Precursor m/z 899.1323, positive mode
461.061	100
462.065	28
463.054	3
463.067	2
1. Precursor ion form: [2M+Na]+
2. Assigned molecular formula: C22H18N2O4S2
3. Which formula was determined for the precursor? C44H36N4NaO8S4+
4. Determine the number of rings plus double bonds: 15
5. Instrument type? Bruker timsTOF Pro 2
6. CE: 20 eV
7. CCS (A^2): 286.8
